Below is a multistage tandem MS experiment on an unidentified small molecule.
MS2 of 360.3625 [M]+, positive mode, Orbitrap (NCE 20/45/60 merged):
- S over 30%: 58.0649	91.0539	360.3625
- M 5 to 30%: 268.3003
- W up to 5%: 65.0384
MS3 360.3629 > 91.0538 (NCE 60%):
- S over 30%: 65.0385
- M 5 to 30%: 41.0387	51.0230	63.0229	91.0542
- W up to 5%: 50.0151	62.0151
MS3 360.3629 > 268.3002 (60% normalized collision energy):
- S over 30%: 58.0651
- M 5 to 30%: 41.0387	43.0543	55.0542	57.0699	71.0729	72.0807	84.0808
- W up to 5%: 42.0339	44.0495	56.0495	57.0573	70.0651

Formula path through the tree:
C25H46N+ -(C18H39N)-> C7H7+
C25H46N+ -(C7H8)-> C18H38N+
{"formula": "C25H46N+", "class": "Benzene and substituted derivatives / Phenylmethylamines", "name": "Cetalkonium", "smiles": "CCCCCCCCCCCCCCCC[N+](C)(C)Cc1ccccc1"}
